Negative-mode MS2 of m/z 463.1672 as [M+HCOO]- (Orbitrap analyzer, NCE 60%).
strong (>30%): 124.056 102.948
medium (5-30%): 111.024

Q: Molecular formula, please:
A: C25H23FN2O3
Q: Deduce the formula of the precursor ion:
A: C26H24FN2O5-
Q: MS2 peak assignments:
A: 111.024 C9H3-
Q: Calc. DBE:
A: 15
